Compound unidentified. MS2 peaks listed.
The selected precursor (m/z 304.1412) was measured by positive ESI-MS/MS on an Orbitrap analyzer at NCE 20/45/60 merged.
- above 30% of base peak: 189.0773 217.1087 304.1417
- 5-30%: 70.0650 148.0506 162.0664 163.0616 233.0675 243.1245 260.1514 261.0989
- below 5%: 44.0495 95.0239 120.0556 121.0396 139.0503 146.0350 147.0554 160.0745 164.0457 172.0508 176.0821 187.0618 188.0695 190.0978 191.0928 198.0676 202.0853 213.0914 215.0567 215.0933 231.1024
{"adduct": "[M+H]+", "formula": "C14H17N5O3", "class": "Diazinanes / Piperazines", "name": "pipemidic acid", "smiles": "C(C)n1cc(C(=O)O)c(=O)c2cnc(N3CCNCC3)nc21"}
